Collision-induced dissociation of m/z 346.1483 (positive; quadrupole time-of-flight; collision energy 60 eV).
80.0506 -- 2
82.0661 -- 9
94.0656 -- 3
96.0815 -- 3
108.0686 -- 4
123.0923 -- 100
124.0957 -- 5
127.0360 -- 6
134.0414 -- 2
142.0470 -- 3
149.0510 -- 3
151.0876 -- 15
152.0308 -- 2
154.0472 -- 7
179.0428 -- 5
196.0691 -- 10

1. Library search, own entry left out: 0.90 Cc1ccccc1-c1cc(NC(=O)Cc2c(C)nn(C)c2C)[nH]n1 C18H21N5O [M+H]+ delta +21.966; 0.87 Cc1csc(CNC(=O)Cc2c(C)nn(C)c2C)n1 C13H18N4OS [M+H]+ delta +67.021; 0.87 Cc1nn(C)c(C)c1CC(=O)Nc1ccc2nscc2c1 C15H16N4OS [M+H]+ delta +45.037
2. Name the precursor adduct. [M+H]+
3. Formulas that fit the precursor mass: C17H17F2N5O (+2.6 ppm), C13H24N5O2PS (+6.3 ppm), C10H22F2N5O4P (+9.5 ppm); 55 CHNOPSFCl formulas within 10 ppm
4. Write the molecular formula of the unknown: C17H17F2N5O
5. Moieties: amide, benzene ring, pyrazole, aryl fluoride
6. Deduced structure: c1(C)c(CC(=O)Nc2cc(-c3c(F)cccc3F)[nH]n2)c(C)nn1C
7. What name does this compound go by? N-[5-(2,6-difluorophenyl)-1H-pyrazol-3-yl]-2-(1,3,5-trimethyl-1H-pyrazol-4-yl)acetamide
